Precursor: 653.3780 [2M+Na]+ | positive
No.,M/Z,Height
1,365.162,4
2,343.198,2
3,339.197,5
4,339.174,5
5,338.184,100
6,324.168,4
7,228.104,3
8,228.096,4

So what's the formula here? C18H25N3O2. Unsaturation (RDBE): 8. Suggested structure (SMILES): CCOc1ccc(NC(=O)C(C)Cn2nc(C)c(C)c2C)cc1. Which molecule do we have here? N-(4-ethoxyphenyl)-2-methyl-3-(3,4,5-trimethyl-1H-pyrazol-1-yl)propanamide. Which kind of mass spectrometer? Bruker timsTOF Pro 2. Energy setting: 40 eV. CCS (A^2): 257.3.
